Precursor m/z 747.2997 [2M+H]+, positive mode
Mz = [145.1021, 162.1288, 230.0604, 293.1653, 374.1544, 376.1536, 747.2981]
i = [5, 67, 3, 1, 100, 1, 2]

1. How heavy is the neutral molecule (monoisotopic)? 373.1460
2. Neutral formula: C19H23N3O3S
3. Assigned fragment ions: 162.1288 C11H16N+, 145.1021 C11H13+
4. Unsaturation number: 10
5. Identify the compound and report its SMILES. C(NC(=O)NCC1(c2ccccc2C)CC1)c1ccc(S(N)(=O)=O)cc1
6. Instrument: Bruker timsTOF Pro 2
7. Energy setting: 20/40/60 eV combined
8. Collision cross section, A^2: 261.1
